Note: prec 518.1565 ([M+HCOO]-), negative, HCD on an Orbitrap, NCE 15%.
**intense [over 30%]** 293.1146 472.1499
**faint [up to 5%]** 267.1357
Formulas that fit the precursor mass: C15H29Cl2F4N5O3 (-0.1 ppm), C14H23F4N9O3S (+0.5 ppm), C22H19F4N7O (-0.9 ppm), C17H30F2N3O6PS (+4.6 ppm); 138 CHNOPSFCl formulas within 5 ppm
Anyone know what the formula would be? C22H19F4N7O
Identify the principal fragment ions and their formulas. 472.1499 C22H18F4N7O-, 267.1357 C14H15N6-
What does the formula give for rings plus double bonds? 15
So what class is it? Azoles / Pyrazoles
Key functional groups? urea, benzene ring, pyrazole, pyrimidine, trifluoromethyl, aryl fluoride
SMILES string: c12c(N)ncnc1n(C(C)C)nc2-c1ccc(NC(=O)Nc2cc(C(F)(F)F)ccc2F)cc1
Compound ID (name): AD80
